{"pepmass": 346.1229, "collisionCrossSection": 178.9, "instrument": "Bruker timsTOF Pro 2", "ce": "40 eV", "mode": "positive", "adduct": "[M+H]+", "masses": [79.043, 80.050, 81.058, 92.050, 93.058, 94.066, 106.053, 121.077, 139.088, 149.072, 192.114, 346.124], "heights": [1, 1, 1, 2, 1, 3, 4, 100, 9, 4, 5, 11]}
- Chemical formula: C17H19N3O3S
- Assigned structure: CN(C)c1ccnc(C(=O)N2CCS(=O)(=O)c3ccccc3C2)c1
- Library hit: 4-[4-(dimethylamino)pyridine-2-carbonyl]-2,3,4,5-tetrahydro-1lambda6,4-benzothiazepine-1,1-dione
